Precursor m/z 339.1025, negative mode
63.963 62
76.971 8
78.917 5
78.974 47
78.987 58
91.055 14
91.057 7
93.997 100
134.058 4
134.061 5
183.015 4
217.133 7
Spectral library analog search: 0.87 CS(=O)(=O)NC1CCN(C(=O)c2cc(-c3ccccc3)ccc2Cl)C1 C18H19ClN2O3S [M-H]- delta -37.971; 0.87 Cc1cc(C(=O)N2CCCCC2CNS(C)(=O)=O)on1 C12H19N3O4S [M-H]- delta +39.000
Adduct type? [M-H]-
Which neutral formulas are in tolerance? C15H20N2O5S (+1.4 ppm), C13H22F2N2O2S2 (+2.1 ppm), C12H18F6O4 (-3.4 ppm), C19H12N6O (+7.4 ppm); 85 CHNOPSFCl formulas within 10 ppm
Write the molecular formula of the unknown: C15H20N2O5S
Which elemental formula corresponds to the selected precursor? C15H19N2O5S-
For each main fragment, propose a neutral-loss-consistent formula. 93.997 CH4NO2S-, 78.987 CH3O2S-, 63.963 O2S-
Which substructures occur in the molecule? carboxylic acid; amide; sulfonamide; benzene ring; pyrrolidine
What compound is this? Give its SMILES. C(NC(=O)c1cc(C)cc(C(=O)O)c1)C1CCN(S(C)(=O)=O)C1
Exam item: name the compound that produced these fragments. 3-{[(1-methanesulfonylpyrrolidin-3-yl)methyl]carbamoyl}-5-methylbenzoic acid
Instrument: Bruker timsTOF Pro 2
CE: 60 eV
Collision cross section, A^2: 180.4
